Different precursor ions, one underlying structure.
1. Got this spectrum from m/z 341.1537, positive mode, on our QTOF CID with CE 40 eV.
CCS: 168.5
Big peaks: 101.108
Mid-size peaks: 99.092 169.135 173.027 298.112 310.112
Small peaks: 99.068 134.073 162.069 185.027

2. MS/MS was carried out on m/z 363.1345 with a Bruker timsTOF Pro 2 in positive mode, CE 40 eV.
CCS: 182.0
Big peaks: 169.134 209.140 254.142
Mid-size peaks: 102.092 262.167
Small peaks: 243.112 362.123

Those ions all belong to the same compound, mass 340.1464 from 341.1537 as [M+H]+; 340.1453 from 363.1345 as [M+Na]+.
{"formula": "C16H24N2O4S", "fragments": "from the [M+Na]+ precursor, 262.167 C15H22N2O2+, 243.112 C14H15N2O2+, 169.134 C9H17N2O+, 102.092 C5H12NO+", "smiles": "CN1CCN(C(=O)CCCOc2ccc(S(C)(=O)=O)cc2)CC1"}
